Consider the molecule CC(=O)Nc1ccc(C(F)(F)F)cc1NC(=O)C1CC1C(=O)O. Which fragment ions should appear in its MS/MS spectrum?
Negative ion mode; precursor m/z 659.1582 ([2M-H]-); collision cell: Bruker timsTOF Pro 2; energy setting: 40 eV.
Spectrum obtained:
MODERATE [5–30 %]:
243.075 [C11H10F3N2O-]; 287.065 [C12H10F3N2O3-]
MAJOR [> 30 %]:
329.076 [C14H12F3N2O4-]
CCS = 240.0
